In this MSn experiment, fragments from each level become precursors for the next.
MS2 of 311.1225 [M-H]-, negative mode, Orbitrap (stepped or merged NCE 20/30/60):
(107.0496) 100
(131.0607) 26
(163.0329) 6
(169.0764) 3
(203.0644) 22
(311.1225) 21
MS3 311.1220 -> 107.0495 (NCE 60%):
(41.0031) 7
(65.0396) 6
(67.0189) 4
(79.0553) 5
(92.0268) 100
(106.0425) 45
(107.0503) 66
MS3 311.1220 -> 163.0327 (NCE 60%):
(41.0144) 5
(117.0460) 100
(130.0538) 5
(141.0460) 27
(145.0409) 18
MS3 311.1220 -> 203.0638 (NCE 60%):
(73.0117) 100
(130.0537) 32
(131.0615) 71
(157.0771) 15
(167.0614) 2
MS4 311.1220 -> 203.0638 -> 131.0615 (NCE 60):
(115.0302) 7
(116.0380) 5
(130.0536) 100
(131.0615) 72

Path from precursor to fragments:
C18H19N2OS- -(C11H12N2S)-> C7H7O-
C18H19N2OS- -(C10H12O)-> C8H7N2S-
C18H19N2OS- -(C7H8O)-> C11H11N2S- -(C3H4S)-> C8H7N2-
Question: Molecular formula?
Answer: C18H20N2OS
Question: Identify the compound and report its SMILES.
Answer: Cc1cccc(OCCCSCc2nc3ccccc3[nH]2)c1
